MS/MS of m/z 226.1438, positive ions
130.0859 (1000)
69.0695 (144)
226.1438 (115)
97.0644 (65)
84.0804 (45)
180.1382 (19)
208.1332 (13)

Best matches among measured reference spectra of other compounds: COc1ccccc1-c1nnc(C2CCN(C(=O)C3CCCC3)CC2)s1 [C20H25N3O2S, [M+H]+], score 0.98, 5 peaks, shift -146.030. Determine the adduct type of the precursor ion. [M+H]+. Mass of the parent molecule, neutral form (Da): 225.1365. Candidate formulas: C12H19NO3 (+0.1 ppm), C10H21F2NS (+1.1 ppm), C7H20ClN5O (+3.9 ppm), C6H20N5O2P (+4.7 ppm), C9H20FNO4 (-4.9 ppm). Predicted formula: C12H19NO3. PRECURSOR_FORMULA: C12H20NO3+. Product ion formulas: 130.0859 C6H12NO2+, 97.0644 C6H9O+, 69.0695 C5H9+. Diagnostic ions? 84.0804 = tetrahydropyridinium (piperidine type). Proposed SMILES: O=C(O)C1CCCCN1C(=O)C1CCCC1. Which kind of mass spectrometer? Orbitrap ID-X. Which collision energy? NCE 15%.
